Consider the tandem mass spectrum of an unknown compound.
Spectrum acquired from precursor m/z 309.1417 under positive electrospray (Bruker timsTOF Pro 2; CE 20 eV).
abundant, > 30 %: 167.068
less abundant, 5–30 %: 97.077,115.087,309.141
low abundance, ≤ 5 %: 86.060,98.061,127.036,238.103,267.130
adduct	[M+H]+
neutral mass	308.1336
precursor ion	C16H19F2N2O2+
fragments	267.130 C14H17F2N2O+, 167.068 C10H9F2+, 127.036 C7H5F2+, 115.087 C5H11N2O+, 97.077 C5H9N2+, 86.060 C4H8NO+
formula	C16H18F2N2O2
rdbe	8
groups	amide, lactam, benzene ring, aryl fluoride
smiles	N1CCN(C(=O)C2(c3c(F)cccc3F)CCC2)CCC1=O
